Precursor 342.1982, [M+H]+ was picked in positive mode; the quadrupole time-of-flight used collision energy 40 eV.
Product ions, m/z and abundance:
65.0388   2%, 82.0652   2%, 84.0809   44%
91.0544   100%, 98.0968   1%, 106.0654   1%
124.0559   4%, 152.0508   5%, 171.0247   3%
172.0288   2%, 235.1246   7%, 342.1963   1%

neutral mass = 341.1903
precursor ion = C20H25FN3O+
diagnostic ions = 91.0544 = benzyl/tropylium, 84.0809 = tetrahydropyridinium (piperidine type)
formula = C20H24FN3O
smiles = O=C(CCc1cncc(F)c1)N1CCCC(NCc2ccccc2)C1
name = 1-[3-(benzylamino)piperidin-1-yl]-3-(5-fluoropyridin-3-yl)propan-1-one
